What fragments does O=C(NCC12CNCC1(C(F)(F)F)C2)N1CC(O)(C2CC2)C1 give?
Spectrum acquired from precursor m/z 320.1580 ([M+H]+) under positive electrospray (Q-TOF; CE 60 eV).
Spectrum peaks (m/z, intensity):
m/z (Th)	RA
164.070	1.00
162.053	0.19
144.063	0.23
124.057	0.18
116.031	0.15
115.036	0.22
104.031	0.15
97.045	0.21
96.081	0.24
95.030	0.13
94.066	0.81
80.050	0.95
79.055	0.20
77.040	0.65
Ion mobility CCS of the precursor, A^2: 170.2
